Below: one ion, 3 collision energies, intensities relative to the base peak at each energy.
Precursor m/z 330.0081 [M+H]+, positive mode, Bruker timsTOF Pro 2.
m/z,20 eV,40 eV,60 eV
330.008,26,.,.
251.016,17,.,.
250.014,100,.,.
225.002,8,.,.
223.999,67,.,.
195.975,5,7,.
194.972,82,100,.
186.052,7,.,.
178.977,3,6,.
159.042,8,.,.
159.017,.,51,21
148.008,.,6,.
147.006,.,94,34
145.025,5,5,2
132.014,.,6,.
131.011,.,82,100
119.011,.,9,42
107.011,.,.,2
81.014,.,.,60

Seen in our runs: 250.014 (C9H7F3NO2S+) tops the low-energy scan, 131.011 (C6H2F3+) tops the high-energy scan.
Q: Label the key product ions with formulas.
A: 250.014 C9H7F3NO2S+; 223.999 C7H5F3NO2S+; 194.972 C6H2F3O2S+; 131.011 C6H2F3+
Q: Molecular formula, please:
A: C10H10F3NO4S2
Q: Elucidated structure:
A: CS(=O)(=O)C1CN(S(=O)(=O)c2ccc(F)c(F)c2F)C1
